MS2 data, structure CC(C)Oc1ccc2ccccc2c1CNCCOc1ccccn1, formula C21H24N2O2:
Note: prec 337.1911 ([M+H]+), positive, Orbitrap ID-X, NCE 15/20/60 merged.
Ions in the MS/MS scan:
mz	I
128.062	4
129.070	63
157.065	86
199.112	100
337.189	3
